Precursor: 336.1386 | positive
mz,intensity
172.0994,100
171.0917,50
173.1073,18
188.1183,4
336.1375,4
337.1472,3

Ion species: [M]+. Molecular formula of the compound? C19H17FN4O. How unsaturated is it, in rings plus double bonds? 13. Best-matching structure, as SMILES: N#Cc1ccc(C(=O)NN=Cc2ccc(N3CCCC3)cc2)c(F)c1. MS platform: Orbitrap ID-X. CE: NCE 30%.
